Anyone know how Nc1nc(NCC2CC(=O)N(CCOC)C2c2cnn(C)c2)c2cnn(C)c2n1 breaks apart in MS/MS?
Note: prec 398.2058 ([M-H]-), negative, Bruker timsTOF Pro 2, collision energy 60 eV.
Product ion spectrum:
104.0277 / 7%; 106.0414 / 12% (C5H4N3-); 121.0518 / 100%
135.0647 / 5%; 146.0455 / 34% (C6H4N5-); 163.0740 / 54% (C6H7N6-)
